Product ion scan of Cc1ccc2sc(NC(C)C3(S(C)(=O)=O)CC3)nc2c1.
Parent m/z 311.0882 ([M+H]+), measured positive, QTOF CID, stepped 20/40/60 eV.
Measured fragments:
| m/z | Intensität [%] | Zuordnung |
| ----- | ----- | ----- |
| 81.001 | 21 | CH5O2S+ |
| 138.038 | 6 |  |
| 147.048 | 7 | C6H11O2S+ |
| 150.025 | 8 | C7H6N2S+ |
| 165.049 | 75 | C8H9N2S+ |
| 311.089 | 100 | C14H19N2O2S2+ |
